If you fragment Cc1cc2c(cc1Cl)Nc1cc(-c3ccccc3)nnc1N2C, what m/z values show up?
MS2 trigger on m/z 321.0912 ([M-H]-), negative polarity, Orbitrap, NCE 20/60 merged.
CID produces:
        m/z  intensidad  asignación
-----------------------------------
   306.0667           9 C17H11ClN4-
   321.0910         100 C18H14ClN4-
